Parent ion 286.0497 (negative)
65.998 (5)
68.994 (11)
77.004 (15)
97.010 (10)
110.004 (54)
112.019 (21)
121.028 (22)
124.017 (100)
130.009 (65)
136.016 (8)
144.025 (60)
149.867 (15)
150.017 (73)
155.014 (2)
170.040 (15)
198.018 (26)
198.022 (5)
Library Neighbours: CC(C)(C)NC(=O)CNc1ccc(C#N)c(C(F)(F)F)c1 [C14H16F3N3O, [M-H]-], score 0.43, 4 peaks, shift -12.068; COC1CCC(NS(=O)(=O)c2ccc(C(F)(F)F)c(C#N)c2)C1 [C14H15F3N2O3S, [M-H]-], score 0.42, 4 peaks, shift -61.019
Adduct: [M-H]-
Formula: C13H9F4NO2
Fragments: 198.018 C9H3F3NO-, 170.040 C11H5FN-, 130.009 C8HFN-, 77.004 C5HO-, 68.994 CF3-
Smiles: O=C(NC(c1ccc(F)cc1)C(F)(F)F)c1ccco1
Name: N-[2,2,2-trifluoro-1-(4-fluorophenyl)ethyl]furan-2-carboxamide
Instrument: Bruker timsTOF Pro 2
Collision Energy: 60 eV
Ccs: 157.4
